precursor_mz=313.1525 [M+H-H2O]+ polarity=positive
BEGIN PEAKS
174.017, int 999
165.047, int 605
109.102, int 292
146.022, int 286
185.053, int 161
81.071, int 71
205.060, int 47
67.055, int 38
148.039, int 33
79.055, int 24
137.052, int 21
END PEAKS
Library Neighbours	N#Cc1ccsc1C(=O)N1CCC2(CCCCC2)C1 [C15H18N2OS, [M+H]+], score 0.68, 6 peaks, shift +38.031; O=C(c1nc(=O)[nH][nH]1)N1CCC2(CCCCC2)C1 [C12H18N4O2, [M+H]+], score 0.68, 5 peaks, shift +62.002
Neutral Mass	330.1555
Formula	C16H21F3N2O2
Fragments	185.053 C8H7F2N2O+, 174.017 C7H3F3NO+, 165.047 C8H6FN2O+, 146.022 C6H3F3N+, 109.102 C8H13+
Groups	amide; alcohol; pyridine; trifluoromethyl
Smiles	N(C)(CC1(O)CCCCCC1)C(=O)c1ccncc1C(F)(F)F
Instrument	Bruker timsTOF Pro 2
Collision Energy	40 eV
Ccs	165.1
